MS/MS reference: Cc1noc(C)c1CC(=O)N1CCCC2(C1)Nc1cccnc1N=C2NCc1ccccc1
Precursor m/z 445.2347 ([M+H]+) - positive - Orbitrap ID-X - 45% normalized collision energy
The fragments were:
445.2339 ... 52 C25H29N6O2+, 338.1605 ... 10 C18H20N5O2+, 328.1766 ... 55 C17H22N5O2+, 310.1652 ... 6 C17H20N5O+, 308.1870 ... 5 C18H22N5+, 291.1603 ... 7 C18H19N4+, 277.1440 ... 9 C17H17N4+, 251.1288 ... 4 C15H15N4+, 233.1502 ... 13, 201.1131 ... 18 C11H13N4+, 200.1055 ... 8 C11H12N4+, 191.1287 ... 15, 185.0704 ... 13 C11H9N2O+, 174.1024 ... 39 C10H12N3+, 173.0816 ... 7 C9H9N4+, 172.0866 ... 8 C10H10N3+, 146.0705 ... 8 C8H8N3+, 138.0545 ... 4 C7H8NO2+, 133.0631 ... 7 C7H7N3+, 91.0538 ... 100 C7H7+
